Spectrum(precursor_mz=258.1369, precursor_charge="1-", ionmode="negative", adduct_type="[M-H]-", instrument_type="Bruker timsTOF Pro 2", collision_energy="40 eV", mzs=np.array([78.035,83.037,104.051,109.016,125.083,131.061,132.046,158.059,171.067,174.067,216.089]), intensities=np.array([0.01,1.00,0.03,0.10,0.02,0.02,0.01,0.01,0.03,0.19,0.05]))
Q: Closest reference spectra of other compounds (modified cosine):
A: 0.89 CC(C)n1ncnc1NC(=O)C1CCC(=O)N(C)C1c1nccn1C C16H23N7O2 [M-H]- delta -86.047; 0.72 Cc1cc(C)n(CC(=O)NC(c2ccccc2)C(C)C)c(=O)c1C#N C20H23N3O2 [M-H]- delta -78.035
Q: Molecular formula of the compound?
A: C13H17N5O
Q: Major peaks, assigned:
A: 216.089 C10H10N5O-; 109.016 C3HN4O-; 104.051 C7H6N-; 83.037 C2H3N4-
Q: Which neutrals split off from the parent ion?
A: C3H6 (propene) to 216.089
Q: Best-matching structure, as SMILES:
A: CC(C)n1ncnc1NC(=O)CCc1ccncc1
